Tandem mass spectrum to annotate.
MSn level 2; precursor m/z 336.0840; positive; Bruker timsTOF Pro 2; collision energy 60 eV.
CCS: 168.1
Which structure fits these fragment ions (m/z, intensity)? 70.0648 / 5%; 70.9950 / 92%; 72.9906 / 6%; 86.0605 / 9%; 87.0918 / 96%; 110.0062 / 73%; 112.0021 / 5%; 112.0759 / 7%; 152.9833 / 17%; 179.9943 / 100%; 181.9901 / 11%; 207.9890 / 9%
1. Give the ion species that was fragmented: [M+H]+
2. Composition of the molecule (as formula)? C15H17N3O2S2
3. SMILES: CC(=O)N1CCN(C(=O)Cc2csc(-c3ccsc3)n2)CC1
